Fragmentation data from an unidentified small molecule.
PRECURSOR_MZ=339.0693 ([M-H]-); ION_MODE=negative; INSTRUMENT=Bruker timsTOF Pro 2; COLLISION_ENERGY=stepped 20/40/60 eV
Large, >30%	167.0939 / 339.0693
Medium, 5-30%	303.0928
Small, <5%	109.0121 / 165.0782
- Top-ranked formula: C14H17ClN4O2S
- Any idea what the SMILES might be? O=C(CCc1ccc(Cl)s1)N1CCC(c2nc(=O)[nH][nH]2)CC1
